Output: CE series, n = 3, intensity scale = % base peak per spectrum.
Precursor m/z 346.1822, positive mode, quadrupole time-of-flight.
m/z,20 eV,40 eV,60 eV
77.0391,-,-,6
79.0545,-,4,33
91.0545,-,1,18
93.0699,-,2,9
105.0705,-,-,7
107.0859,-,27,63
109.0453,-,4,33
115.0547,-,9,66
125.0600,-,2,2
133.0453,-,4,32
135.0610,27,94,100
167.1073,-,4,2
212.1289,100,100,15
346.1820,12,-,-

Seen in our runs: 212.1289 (C11H18NO3+) tops the low-energy scan, 135.0610 (C9H8F+) tops the high-energy scan.
Which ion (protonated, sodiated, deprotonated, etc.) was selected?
[M+H]+
Which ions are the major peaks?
212.1289 C11H18NO3+; 135.0610 C9H8F+; 133.0453 C9H6F+; 115.0547 C9H7+; 109.0453 C7H6F+; 107.0859 C8H11+; 91.0545 C7H7+; 79.0545 C6H7+
Suggest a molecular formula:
C20H24FNO3
Molecular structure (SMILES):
COC(=O)C12CCC(C(=O)NC3CCc4ccc(F)cc43)(CC1)CC2
